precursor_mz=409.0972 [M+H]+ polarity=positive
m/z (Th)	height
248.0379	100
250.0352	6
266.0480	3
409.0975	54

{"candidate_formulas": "C20H16N4O4S (+1.7 ppm), C27H17ClO2 (-4.4 ppm), C20H17ClN6S (-6.1 ppm), C13H16ClF3N8S (+9.8 ppm); 227 CHNOPSFCl formulas within 10 ppm", "formula": "C20H16N4O4S", "fragments": "248.0379 C12H10NO3S+", "name": "2-(2,3-dimethoxyphenyl)-N-[3-(1,3,4-oxadiazol-2-yl)phenyl]-1,3-thiazole-4-carboxamide", "smiles": "COc1cccc(-c2nc(C(=O)Nc3cccc(-c4nnco4)c3)cs2)c1OC", "instrument": "Bruker timsTOF Pro 2", "collision_energy": "20 eV", "ccs": "199.2"}
